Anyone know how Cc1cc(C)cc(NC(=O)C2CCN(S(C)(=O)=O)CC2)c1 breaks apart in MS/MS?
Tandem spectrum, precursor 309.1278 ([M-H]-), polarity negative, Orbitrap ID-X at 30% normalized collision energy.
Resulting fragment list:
63.9618 45 O2S-
76.9696 38 CHO2S-
78.9853 126 CH3O2S-
93.9961 999 CH4NO2S-
120.0812 143 C8H10N-
188.0377 81 C7H10NO3S-
214.1227 49 C14H16NO-
231.1492 516 C14H19N2O-
309.1268 309 C15H21N2O3S-
